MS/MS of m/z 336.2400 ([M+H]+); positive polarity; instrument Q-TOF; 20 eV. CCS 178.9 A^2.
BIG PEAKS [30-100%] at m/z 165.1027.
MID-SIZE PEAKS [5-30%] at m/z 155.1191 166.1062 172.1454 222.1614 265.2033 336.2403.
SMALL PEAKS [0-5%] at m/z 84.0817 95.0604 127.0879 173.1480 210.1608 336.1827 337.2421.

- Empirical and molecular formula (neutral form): C17H29N5O2
- Structure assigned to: N-ethyl-4-{[(2R,3S)-2-(1-methyl-1H-pyrazol-4-yl)oxan-3-yl]amino}piperidine-1-carboxamide
- SMILES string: CCNC(=O)N1CCC(NC2CCCOC2c2cnn(C)c2)CC1
